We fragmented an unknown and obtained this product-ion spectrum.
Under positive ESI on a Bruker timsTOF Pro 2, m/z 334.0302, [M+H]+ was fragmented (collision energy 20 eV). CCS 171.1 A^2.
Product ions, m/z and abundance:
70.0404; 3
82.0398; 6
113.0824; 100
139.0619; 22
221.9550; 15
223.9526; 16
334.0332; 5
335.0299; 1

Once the [M+H]+ adduct is accounted for, M = 334.0302 - 1.0073 = 333.0229 Da.
The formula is C13H12BrN5O (+1.2 ppm, RDBE 10).
Reading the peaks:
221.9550 C9H5BrNO+, loss of C4H8N4
139.0619 C5H7N4O+, loss of C8H6BrN
113.0824 C4H9N4+, loss of C9H4BrNO
82.0398 C3H4N3+, loss of C10H9BrN2O
70.0404 C2H4N3+, loss of C11H9BrN2O
Substructures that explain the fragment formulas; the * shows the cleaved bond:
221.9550 *C(=O)c1cc2cc(Br)ccc2[nH]1
139.0619 *C(=O)N(C)Cc1nnc[nH]1
113.0824 *N(C)Cc1nnc[nH]1
82.0398 *Cc1nnc[nH]1
Conclusion: 5-bromo-N-methyl-N-[(4H-1,2,4-triazol-3-yl)methyl]-1H-indole-2-carboxamide, C13H12BrN5O, c1cc(Br)cc2cc(C(=O)N(C)Cc3nnc[nH]3)[nH]c12.
